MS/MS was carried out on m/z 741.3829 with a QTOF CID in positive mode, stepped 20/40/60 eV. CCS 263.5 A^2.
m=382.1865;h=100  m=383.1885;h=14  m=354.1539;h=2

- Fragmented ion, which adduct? [2M+Na]+
- Proposed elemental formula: C18H25N5O3
- Compound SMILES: CCOc1nc(C)ccc1C(=O)N(C)CC1OCCC1c1nc(C)n[nH]1
